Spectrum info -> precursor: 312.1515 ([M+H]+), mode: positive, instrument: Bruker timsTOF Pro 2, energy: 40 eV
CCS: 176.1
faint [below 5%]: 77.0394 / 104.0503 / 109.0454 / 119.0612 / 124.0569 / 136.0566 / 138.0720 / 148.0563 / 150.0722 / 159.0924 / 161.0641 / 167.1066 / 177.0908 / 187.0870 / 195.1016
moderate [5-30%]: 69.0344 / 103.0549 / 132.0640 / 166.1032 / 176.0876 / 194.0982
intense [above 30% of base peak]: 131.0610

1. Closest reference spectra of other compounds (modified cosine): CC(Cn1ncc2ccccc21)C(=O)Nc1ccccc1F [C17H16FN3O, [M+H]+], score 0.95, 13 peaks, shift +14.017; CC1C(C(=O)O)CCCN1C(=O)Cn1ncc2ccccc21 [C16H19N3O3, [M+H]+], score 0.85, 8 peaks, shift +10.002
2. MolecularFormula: C18H18FN3O
3. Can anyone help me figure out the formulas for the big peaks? 194.0982 C11H13FNO+; 187.0870 C11H11N2O+; 176.0876 C11H11FN+; 166.1032 C10H13FN+; 69.0344 C4H5O+
4. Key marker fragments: 109.0454 = fluorobenzyl
5. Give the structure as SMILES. Cc1ccc(F)cc1NC(=O)C(C)Cn1ncc2ccccc21
